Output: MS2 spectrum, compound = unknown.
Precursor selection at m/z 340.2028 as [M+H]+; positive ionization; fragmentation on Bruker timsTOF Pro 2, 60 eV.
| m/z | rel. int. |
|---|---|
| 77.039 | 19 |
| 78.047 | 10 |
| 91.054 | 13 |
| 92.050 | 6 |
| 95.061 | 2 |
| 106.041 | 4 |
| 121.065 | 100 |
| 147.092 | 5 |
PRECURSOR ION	C20H26N3O2+
FRAGMENTS	147.092 C9H11N2+; 121.065 C8H9O+; 92.050 C6H6N+; 91.054 C7H7+; 78.047 C6H6+; 77.039 C6H5+
FORMULA	C20H25N3O2
RDBE	10
GROUPS	amide, methoxy, aniline nitrogen, benzene ring, pyridine, piperidine
SMILES	COc1ccc(CNC(=O)C2CCN(c3cccc(C)n3)CC2)cc1
